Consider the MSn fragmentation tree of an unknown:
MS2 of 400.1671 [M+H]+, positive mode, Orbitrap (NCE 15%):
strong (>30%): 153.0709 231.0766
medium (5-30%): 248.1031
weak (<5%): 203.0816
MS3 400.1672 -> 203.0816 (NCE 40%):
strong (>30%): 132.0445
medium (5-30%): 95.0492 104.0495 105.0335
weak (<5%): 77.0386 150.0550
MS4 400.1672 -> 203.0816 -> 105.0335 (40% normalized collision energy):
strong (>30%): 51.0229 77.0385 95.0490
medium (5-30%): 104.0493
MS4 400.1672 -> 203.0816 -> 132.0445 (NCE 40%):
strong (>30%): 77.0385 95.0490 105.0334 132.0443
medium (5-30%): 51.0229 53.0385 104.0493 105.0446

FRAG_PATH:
C21H23FN3O4+ -(C10H12FNO2)-> C11H11N2O2+ -(C4H6N2O)-> C7H5O+
C21H23FN3O4+ -(C10H12FNO2)-> C11H11N2O2+ -(C3H5NO)-> C8H6NO+
1. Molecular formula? C21H22FN3O4
2. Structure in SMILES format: CCn1c(=O)c2ccccc2n(CC(=O)NC(C)c2cc(F)ccc2OC)c1=O
